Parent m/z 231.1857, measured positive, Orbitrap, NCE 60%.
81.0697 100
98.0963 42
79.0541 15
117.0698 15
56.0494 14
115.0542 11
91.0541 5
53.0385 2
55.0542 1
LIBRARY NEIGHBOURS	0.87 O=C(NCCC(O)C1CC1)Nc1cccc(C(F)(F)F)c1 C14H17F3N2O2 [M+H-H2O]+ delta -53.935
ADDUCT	[M+H]+
FORMULA	C15H22N2
FRAGMENTS	117.0698 C9H9+, 98.0963 C6H12N+, 81.0697 C6H9+, 79.0541 C6H7+, 56.0494 C3H6N+
DIAGNOSTIC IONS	91.0541 = benzyl/tropylium
GROUPS	primary amine; secondary amine; benzene ring
SMILES	NC1CCC(NC2CC2c2ccccc2)CC1
NAME	Iadademstat
